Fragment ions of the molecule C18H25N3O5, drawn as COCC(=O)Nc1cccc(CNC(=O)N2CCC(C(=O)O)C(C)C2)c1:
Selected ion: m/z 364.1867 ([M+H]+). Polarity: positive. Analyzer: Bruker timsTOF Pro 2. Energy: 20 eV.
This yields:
big peaks (over 30%): 144.103 [C7H14NO2+] | mid-size peaks (5 to 30%): 364.188 [C18H26N3O5+], 178.087 [C10H12NO2+], 126.092 [C7H12NO+], 170.082 [C8H12NO3+], 195.113 [C10H15N2O2+], 321.181 | small peaks (up to 5%): 142.087 [C7H12NO2+], 98.097 [C6H12N+]
